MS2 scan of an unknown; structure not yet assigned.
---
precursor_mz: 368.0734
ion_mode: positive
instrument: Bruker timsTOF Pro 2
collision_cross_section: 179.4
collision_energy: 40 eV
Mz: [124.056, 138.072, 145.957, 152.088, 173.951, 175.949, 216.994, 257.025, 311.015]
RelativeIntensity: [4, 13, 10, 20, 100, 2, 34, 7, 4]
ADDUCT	[M+H]+
FORMULA	C17H16Cl2FN3O
SMILES	CC1CN(c2ccccc2F)CCN1C(=O)c1c(Cl)cncc1Cl
